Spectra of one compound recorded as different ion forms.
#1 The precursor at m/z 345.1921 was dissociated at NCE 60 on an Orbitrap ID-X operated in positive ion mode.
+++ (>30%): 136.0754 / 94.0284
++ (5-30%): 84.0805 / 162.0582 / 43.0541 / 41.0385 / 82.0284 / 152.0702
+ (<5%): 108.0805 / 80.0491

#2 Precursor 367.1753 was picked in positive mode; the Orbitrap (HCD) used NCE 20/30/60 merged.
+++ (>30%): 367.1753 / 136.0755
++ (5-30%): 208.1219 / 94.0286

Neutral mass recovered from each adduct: 344.1848 from 345.1921 as [M+H]+, 344.1861 from 367.1753 as [M+Na]+.
1. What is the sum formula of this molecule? C18H24N4O3
2. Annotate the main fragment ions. from the [M+H]+ precursor, 152.0702 C8H10NO2+, 136.0754 C8H10NO+, 94.0284 C5H4NO+, 43.0541 C3H7+, 41.0385 C3H5+
3. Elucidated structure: CCCn1cccc1C(=O)N1CCC2CCC21c1nnc(COC)o1
